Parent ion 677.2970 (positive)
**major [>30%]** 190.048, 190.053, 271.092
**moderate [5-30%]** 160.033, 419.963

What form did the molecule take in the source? [2M+H]+
Q: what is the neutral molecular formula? C17H20F2N2O3
Instrument: Bruker timsTOF Pro 2
Which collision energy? 60 eV
CCS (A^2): 244.7
